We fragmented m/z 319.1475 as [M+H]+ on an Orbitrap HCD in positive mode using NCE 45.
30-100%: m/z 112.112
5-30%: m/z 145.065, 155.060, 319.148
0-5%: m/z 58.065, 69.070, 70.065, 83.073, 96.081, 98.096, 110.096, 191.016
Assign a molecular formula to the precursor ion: C17H23N2O2S+. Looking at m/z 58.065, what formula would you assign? C3H8N+. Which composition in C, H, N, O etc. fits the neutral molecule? C17H22N2O2S. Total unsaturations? 8. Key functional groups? tertiary amine; sulfonamide; benzene ring; piperidine. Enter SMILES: CN1CCC(CNS(=O)(=O)c2cccc3ccccc23)CC1.
